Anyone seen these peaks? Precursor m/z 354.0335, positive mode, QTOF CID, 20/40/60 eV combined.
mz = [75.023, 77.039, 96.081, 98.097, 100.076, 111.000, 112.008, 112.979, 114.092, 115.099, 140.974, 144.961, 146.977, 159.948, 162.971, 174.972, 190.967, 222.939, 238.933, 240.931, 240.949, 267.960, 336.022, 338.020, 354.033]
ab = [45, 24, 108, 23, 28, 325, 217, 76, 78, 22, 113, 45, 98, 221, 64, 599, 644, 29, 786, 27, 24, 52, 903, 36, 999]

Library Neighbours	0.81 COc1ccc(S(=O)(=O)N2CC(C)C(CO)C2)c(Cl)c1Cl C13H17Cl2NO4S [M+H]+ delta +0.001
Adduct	[M+H]+
Formula	C13H17Cl2NO4S
Neutral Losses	H2O (water) to 336.022
Smiles	C1C(C)C(CO)CN1S(=O)(=O)c1cc(Cl)c(OC)cc1Cl
